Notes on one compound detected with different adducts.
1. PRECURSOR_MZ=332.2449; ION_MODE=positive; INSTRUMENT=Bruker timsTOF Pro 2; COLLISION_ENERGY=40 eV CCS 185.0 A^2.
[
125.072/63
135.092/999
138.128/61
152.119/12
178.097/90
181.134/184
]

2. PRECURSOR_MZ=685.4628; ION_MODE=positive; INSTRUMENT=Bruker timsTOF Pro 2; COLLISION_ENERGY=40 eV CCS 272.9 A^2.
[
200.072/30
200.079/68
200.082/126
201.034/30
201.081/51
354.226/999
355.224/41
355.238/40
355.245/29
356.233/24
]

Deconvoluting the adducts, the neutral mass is 331.2376 from 332.2449 as [M+H]+; 331.2368 from 685.4628 as [2M+Na]+.
What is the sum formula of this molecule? C18H29N5O. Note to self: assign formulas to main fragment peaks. from the [M+H]+ precursor, 181.134 C10H17N2O+, 178.097 C9H12N3O+, 138.128 C9H16N+, 135.092 C8H11N2+, 125.072 C6H9N2O+. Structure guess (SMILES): C=C(C)CN1CCC(NC(=O)NCc2cn3c(n2)CCCC3)CC1.
